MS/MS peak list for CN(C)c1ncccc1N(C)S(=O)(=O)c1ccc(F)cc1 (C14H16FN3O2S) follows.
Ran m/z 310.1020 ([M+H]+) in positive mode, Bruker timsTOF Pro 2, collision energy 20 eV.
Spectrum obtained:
93.0574 (2), 120.0685 (7), 122.0841 (34), 136.0870 (3), 151.1109 (100), 310.1023 (22)
